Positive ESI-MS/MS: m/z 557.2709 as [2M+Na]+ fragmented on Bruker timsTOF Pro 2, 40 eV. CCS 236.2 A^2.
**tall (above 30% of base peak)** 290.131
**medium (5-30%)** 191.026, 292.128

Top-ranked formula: C13H21N3OS. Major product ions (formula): 290.131 C13H21N3NaOS+, 191.026 C7H8N2NaOS+. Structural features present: urea, thiazole. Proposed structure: CCc1cnc(CNC(=O)N(C)C(C)C2CC2)s1.
